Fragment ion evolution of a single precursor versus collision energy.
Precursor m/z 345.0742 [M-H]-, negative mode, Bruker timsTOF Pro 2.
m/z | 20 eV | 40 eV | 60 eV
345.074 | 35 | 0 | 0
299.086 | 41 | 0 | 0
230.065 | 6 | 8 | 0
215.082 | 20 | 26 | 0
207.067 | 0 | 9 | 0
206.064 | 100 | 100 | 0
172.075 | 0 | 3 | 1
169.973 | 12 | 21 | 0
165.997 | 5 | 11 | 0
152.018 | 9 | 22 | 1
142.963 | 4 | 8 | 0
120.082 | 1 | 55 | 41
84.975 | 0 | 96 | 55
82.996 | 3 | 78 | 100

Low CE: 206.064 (C11H12NOS-) most intense. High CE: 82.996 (C4H3S-) most intense.
{"fragments": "299.086 C16H15N2O2S-; 215.082 C12H11N2O2-; 206.064 C11H12NOS-; 169.973 C6H4NOS2-; 165.997 C7H4NO2S-; 152.018 C7H6NOS-; 120.082 C8H10N-; 84.975 C3HOS-", "formula": "C17H18N2O2S2", "smiles": "Cc1ccc(NC(=O)C2CSCN2C(=O)c2cccs2)c(C)c1"}
